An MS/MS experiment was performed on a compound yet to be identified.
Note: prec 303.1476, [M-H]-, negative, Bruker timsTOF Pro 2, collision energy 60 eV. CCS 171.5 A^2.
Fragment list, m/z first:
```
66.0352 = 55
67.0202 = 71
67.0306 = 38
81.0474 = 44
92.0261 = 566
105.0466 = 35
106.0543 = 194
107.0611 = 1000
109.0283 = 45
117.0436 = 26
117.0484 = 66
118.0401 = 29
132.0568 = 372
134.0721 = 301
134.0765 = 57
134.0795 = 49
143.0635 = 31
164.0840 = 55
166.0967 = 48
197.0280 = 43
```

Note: [M-H]- assumed; M = 303.1476 + 1.0073 = 304.1549 Da.
Neutral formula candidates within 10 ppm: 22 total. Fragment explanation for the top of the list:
C12H21FN4O4 +0.6 ppm, 96%
C13H25N2O4P -1.0 ppm, 78%
C15H20N4O3 +4.4 ppm, 96%
C12H24N4O3S -6.7 ppm, 94%
Parsimony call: C15H20N4O3 (+4.4 ppm, RDBE 8) beats C12H21FN4O4, which covers the fragments equally but needs more heteroatom kinds.
Peak-by-peak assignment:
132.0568 C7H6N3-, loss of C8H13NO3
107.0611 C6H7N2-, loss of C9H12N2O3
106.0543 C6H6N2-, loss of C9H13N2O3
92.0261 C4H2N3-, loss of C11H17NO3
67.0202 C4H3O-, loss of C11H16N4O2
Substructures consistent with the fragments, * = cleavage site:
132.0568 *C1CC(c2ncc[nH]2)N(*)C1
Spectrum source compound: C(C(=O)N1CC(OC)CC1c1ncc[nH]1)c1c(C)noc1C, C15H20N4O3.
